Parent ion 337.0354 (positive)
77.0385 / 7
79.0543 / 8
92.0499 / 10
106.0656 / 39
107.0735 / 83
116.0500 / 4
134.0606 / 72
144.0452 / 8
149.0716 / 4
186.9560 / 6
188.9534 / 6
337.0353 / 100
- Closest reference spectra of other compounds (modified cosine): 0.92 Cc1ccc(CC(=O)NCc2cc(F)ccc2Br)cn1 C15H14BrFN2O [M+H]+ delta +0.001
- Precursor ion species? [M+H]+
- Formula: C15H14BrFN2O
- Substructure-indicative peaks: 77.0385 = phenyl
- What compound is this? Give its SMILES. Cc1ccc(CC(=O)NCc2ccc(Br)cc2F)cn1
- MS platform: Bruker timsTOF Pro 2
- Collision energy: stepped 20/40/60 eV
- CCS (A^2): 175.1
